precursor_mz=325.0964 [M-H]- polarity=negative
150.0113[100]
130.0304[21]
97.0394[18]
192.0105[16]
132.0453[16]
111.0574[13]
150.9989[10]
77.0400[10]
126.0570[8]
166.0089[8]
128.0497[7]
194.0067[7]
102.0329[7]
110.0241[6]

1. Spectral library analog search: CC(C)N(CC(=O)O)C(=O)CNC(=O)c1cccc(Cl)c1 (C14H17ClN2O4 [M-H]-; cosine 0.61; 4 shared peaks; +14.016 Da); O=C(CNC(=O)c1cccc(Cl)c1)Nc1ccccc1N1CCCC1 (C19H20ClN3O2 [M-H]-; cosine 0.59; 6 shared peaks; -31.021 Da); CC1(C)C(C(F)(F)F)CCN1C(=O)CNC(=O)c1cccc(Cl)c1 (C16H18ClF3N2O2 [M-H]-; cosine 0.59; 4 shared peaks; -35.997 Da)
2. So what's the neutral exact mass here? 326.1033
3. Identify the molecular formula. C15H19ClN2O4
4. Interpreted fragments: 150.0113 C8H5ClN-, 132.0453 C8H6NO-, 130.0304 C8H4NO-, 111.0574 C5H7N2O-, 77.0400 C6H5-
5. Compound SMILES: CCC(C)(NC(=O)CNC(=O)c1cccc(Cl)c1)C(=O)OC
6. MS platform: Bruker timsTOF Pro 2
7. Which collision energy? 60 eV
8. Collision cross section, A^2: 177.0
